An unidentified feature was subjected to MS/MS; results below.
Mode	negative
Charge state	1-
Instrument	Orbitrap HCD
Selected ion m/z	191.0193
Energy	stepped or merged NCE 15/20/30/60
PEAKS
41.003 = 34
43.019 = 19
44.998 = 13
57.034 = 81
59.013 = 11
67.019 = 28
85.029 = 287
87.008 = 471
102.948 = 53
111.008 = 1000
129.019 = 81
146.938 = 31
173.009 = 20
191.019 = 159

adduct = [M-H]-
formula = C6H8O7
rdbe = 3
np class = Fatty acids > Fatty Acids and Conjugates > Hydroxy fatty acids
smiles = O=C(O)CC(O)(CC(=O)O)C(=O)O
name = citric acid
